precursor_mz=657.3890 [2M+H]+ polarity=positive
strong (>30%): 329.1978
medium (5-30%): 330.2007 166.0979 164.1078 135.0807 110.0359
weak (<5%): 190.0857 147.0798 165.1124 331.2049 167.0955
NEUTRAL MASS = 328.1899
FORMULA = C18H24N4O2
SMILES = O=C(Nc1cnn(CC(C)C)c1)N1CCc2c(cccc2OC)C1
INSTRUMENT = Bruker timsTOF Pro 2
COLLISION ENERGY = 20/40/60 eV combined
CCS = 273.0
